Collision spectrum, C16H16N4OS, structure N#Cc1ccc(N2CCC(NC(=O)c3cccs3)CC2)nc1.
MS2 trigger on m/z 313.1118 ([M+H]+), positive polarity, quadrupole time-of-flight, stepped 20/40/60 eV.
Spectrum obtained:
m/z=82.9960 | i=3
m/z=103.0302 | i=10
m/z=105.0455 | i=3
m/z=110.9906 | i=100
m/z=132.0566 | i=44
m/z=158.0722 | i=9
m/z=186.1032 | i=38
m/z=313.1124 | i=41
